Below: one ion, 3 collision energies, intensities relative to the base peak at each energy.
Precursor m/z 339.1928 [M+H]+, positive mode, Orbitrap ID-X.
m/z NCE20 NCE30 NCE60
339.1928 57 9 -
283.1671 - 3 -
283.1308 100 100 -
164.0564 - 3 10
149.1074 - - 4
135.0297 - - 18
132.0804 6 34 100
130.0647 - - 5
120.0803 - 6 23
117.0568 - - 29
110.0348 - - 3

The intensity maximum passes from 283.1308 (C14H15N6O+) at low energy to 132.0804 (C9H10N+) at high energy.
{"fragments": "283.1308 C14H15N6O+; 164.0564 C6H6N5O+; 135.0297 C5H3N4O+; 132.0804 C9H10N+; 120.0803 C8H10N+; 117.0568 C8H7N+", "formula": "C18H22N6O", "smiles": "CC(C)(C)n1ncc2c(=O)[nH]c(N3CCC(c4ccccn4)C3)nc21"}
